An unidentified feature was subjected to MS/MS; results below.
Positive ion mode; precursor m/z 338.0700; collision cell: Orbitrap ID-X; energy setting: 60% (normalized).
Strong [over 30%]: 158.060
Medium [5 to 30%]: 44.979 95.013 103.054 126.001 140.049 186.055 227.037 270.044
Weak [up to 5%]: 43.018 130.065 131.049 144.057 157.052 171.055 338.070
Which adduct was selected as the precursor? [M+H]+
What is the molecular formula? C16H11N5O2S
Predicted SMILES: s1c(-c2cc(C)on2)nn2c(-c3oc4ccccc4c3C)nnc12
